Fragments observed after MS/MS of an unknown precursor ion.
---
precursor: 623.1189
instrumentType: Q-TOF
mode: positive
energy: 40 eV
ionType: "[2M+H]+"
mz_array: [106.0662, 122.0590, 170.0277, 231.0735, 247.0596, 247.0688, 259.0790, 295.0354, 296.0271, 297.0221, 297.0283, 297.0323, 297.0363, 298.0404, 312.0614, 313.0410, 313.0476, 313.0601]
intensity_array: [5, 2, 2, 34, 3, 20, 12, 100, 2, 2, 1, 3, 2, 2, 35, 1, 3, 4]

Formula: C10H12F3N3O3S
Groups: sulfonamide, urea, benzene ring, trifluoromethyl
Smiles: NS(=O)(=O)c1ccc(CNC(=O)NCC(F)(F)F)cc1
